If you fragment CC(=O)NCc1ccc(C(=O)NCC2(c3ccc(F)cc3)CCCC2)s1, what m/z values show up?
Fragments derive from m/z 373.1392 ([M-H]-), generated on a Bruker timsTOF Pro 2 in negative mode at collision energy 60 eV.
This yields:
strong (>30%): 94.996 [C5H3S-] 112.023 [C5H6NS-] 154.032 [C7H8NOS-]
medium (5-30%): 82.998 93.034 115.010 120.045 154.035
CCS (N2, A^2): 198.7
